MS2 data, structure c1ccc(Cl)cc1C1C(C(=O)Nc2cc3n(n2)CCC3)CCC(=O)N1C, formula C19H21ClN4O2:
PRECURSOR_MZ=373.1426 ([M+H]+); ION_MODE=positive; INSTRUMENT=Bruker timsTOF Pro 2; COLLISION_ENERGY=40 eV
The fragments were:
mz|Intensity %|ion
124.088|52.6|C6H10N3+
150.067|100.0|C7H8N3O+
151.032|39.0|C9H8Cl+
154.043|91.3|C8H9ClN+
177.011|42.9|C10H6ClO+
191.026|33.1|C11H8ClO+
220.109|34.2|C11H14N3O2+
246.080|39.7|C13H13ClN3+
CCS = 191.2
